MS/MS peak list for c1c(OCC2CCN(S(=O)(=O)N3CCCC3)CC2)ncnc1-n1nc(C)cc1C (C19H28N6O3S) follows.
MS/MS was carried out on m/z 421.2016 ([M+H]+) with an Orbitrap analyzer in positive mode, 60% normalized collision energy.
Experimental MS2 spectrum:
MAJOR, >30% | 231.1162 [C10H19N2O2S+]; 134.0266 [C4H8NO2S+]
MODERATE, 5-30% | 121.0391 [C6H5N2O+]; 98.0960 [C6H12N+]; 70.0647 [C4H8N+]; 68.0490 [C4H6N+]
MINOR, <5% | 163.0532 [C5H11N2O2S+]; 105.0695; 97.0883 [C6H11N+]
